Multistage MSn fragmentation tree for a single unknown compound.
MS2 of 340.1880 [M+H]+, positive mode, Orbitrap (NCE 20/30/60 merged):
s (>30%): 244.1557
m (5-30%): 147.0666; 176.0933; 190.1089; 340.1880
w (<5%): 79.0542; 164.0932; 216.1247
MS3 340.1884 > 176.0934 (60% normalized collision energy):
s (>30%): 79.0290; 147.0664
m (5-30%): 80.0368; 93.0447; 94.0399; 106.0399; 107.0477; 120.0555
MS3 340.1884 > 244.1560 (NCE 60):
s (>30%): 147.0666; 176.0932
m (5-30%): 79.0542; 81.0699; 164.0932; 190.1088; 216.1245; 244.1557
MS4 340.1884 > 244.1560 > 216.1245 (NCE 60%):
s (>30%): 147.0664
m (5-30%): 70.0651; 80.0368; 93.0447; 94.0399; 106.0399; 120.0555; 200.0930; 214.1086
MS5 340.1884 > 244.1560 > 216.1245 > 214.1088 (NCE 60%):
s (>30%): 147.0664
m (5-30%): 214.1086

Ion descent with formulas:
C17H22N7O+ -(C9H12N2O)-> C8H10N5+
C17H22N7O+ -(C4H4N2O)-> C13H18N5+ -(C2H4)-> C11H14N5+ -(H2)-> C11H12N5+
1. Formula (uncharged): C17H21N7O
2. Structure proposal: Cc1nc(N2CCC(Cn3cnccc3=O)CC2)c2cnn(C)c2n1
